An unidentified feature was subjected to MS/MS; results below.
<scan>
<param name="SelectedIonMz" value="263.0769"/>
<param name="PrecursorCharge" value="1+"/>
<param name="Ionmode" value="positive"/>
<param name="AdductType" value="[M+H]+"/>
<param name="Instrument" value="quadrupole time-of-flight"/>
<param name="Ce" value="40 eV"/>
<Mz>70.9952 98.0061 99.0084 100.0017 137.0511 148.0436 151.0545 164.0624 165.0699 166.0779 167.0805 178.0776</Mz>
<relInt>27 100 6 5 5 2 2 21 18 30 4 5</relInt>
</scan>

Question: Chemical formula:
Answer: C12H11FN4S
Question: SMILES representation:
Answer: Cn1c(NCc2cscn2)nc2c(F)cccc21
